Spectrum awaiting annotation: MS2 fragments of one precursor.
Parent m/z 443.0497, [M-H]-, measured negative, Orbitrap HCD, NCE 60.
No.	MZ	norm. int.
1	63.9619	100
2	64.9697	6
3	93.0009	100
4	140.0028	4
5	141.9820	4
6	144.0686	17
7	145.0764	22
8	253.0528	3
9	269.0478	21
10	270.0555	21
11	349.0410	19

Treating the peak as [M-H]- leaves a neutral of 443.0497 + 1.0073 = 444.0570 Da.
Neutral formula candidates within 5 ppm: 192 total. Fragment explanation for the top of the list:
C18H14FN6O3PS 0.0 ppm, 100%
C12H22ClN6O4PS2 -0.1 ppm, 100%
C13H22Cl2N6O3S2 -0.5 ppm, 100%
C18H21ClN2O5S2 -2.4 ppm, 100%
No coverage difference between C18H21ClN2O5S2 and C13H22Cl2N6O3S2 was observed; formula = C18H21ClN2O5S2 (-2.4 ppm, RDBE 9).
Fragment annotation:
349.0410 C16H14ClN2O3S-, loss of C2H6O2S
145.0764 C9H9N2-, loss of C9H11ClO5S2
144.0686 C9H8N2-, loss of C9H12ClO5S2
93.0009 C2H5O2S-, loss of C16H15ClN2O3S
63.9619 O2S-, loss of C18H20ClN2O3S
Structural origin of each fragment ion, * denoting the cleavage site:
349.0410 *N1CCCc2cc(NS(=O)(=O)c3cc(Cl)ccc3OC)ccc21
145.0764 *Nc1ccc2c(c1)CCCN2*
144.0686 *Nc1ccc2c(c1)CCCN2*
93.0009 *S(=O)(=O)CC
All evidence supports C18H21ClN2O5S2 with the connectivity CCS(=O)(=O)N1CCCc2cc(NS(=O)(=O)c3cc(Cl)ccc3OC)ccc21.
